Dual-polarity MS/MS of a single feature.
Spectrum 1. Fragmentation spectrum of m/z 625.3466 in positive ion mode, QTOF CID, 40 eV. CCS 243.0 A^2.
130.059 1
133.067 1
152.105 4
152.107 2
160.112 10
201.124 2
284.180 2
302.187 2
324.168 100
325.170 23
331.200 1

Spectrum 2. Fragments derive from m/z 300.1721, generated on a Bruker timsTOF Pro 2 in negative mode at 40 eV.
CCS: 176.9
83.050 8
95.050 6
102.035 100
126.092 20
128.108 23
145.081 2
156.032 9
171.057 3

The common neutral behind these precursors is 301.1787 from 625.3466 as [2M+Na]+; 301.1794 from 300.1721 as [M-H]-.
Formula	C17H23N3O2
Fragments	from the [2M+Na]+ precursor, 324.168 C17H23N3NaO2+, 152.105 C7H15NNaO+
Smiles	CC(NC(=O)N(C)CC1CCCC1O)c1cccc(C#N)c1
Name	1-[1-(3-cyanophenyl)ethyl]-3-[(2-hydroxycyclopentyl)methyl]-3-methylurea
